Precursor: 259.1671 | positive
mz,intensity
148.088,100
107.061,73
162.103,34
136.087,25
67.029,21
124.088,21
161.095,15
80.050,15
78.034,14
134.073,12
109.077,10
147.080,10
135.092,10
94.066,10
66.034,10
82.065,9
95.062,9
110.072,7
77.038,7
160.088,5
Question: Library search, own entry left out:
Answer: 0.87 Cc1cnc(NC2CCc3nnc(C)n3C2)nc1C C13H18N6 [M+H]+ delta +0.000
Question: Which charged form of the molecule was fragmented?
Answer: [M+H]+
Question: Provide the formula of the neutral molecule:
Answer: C13H18N6
Question: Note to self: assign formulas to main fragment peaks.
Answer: 162.103 C9H12N3+, 148.088 C8H10N3+, 136.087 C7H10N3+, 107.061 C6H7N2+, 67.029 C3H3N2+
Question: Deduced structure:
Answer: Cc1cc(C)nc(NC2CCc3nc(C)nn3C2)n1
Question: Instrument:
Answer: Bruker timsTOF Pro 2
Question: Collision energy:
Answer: 60 eV
Question: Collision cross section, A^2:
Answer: 164.6
